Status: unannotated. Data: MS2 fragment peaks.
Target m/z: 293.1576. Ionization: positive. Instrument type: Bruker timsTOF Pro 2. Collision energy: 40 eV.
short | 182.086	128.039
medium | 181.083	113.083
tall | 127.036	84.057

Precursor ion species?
[M+H]+
Elemental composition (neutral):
C15H18F2N4
Enter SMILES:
Cn1nncc1CNC1(c2ccc(F)cc2F)CCCC1
Any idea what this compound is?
1-(2,4-difluorophenyl)-N-[(1-methyl-1H-1,2,3-triazol-5-yl)methyl]cyclopentan-1-amine
